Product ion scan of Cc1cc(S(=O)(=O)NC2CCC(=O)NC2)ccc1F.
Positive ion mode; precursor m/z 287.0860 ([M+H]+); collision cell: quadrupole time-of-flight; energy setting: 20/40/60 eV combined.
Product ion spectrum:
m/z = 83.0293,89.0387,97.0765,98.0605,109.0454,137.0515,173.0074,270.0605,287.0864
Int. = 276,32,28,125,999,64,467,33,416
label = -,C7H5+,C5H9N2+,C5H8NO+,C7H6F+,-,C7H6FO2S+,C12H13FNO3S+,C12H16FN2O3S+
Collision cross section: 166.0
